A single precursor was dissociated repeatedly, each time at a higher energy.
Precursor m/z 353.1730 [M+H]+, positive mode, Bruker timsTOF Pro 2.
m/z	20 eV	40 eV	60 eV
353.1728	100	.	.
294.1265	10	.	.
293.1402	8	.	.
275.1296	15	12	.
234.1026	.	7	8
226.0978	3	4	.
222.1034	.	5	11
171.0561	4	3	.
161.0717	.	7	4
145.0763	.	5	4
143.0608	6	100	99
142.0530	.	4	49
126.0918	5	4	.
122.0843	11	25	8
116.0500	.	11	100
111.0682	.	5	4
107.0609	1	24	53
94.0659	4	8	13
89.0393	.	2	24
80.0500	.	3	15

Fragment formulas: 222.1034 C14H12N3+; 143.0608 C9H7N2+; 142.0530 C9H6N2+; 122.0843 C7H10N2+; 107.0609 C6H7N2+; 94.0659 C6H8N+; 80.0500 C5H6N+. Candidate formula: C18H20N6O2. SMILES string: COC1CN(C(=O)c2cc(-n3cccc3)ccn2)CC1c1cn(C)nn1.
